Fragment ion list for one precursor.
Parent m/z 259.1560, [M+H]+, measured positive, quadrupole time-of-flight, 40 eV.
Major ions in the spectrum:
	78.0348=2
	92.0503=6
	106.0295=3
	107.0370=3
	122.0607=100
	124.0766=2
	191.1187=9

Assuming [M+H]+, subtracting the adduct gives 259.1560 - 1.0073 = 258.1487 Da for the neutral.
Formula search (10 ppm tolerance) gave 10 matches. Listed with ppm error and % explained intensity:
C11H19FN4O2 -1.9 ppm, 100%
C14H18N4O +2.6 ppm, 100%
C12H23N2O2P -3.8 ppm, 91%
Fragment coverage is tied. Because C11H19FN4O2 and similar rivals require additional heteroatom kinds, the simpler C14H18N4O is chosen (+2.6 ppm; RDBE 8).
Top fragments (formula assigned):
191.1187 C11H15N2O+, loss of C3H4N2
122.0607 C7H8NO+, loss of C7H11N3
92.0503 C6H6N+, loss of C8H13N3O
Annotation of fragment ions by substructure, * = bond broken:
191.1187 *C1CCCN1Cc1cncc(OC)c1
122.0607 *Cc1cncc(OC)c1
92.0503 *Cc1cncc(*)c1
Spectrum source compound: COc1cncc(CN2CCCC2c2ncc[nH]2)c1, C14H18N4O.
Stereochemistry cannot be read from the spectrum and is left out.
